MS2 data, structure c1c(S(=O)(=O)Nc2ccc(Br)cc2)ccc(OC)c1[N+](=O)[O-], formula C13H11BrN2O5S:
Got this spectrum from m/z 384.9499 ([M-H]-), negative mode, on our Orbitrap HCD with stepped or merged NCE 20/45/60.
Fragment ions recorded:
384.949	999
226.038	890
78.918	586
305.964	218
275.966	161
196.040	110
168.045	93
137.011	83
247.971	79
45.993	48
153.006	42
169.960	38
95.013	32
114.034	30
273.987	30
304.956	27
168.953	26
337.949	26
